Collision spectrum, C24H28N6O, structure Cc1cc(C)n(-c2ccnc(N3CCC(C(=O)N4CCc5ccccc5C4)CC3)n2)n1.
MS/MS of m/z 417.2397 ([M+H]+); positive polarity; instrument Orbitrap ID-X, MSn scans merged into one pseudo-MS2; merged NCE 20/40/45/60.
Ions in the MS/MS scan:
[79.029:312] (C4H3N2+)
[106.040:220] (C5H4N3+)
[109.076:242] (C6H9N2+)
[134.096:219] (C9H12N+)
[202.109:999] (C10H12N5+)
[228.125:426] (C12H14N5+)
[256.156:586] (C14H18N5+)
[284.151:363] (C15H18N5O+)
